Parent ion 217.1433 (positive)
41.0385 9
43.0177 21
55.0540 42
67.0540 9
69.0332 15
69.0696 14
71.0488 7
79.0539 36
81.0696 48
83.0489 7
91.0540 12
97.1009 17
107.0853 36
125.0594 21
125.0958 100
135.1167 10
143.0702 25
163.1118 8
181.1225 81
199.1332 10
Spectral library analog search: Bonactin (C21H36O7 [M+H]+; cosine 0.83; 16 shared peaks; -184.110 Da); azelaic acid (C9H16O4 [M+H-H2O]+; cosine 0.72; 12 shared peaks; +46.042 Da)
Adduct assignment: [M+H]+
Monoisotopic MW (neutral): 216.1362
Candidate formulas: C11H20O4 (-0.6 ppm)
What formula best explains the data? C11H20O4
Assign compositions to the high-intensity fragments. 181.1225 C11H17O2+; 125.0958 C8H13O+; 81.0696 C6H9+; 79.0539 C6H7+; 55.0540 C4H7+
What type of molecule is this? Organoheterocyclic compounds > Oxolanes
What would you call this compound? Homononactinic acid
Tentative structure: CCC(O)CC1CCC(C(C)C(=O)O)O1
Which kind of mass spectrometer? Orbitrap ID-X
Energy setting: stepped or merged NCE 15/20/60
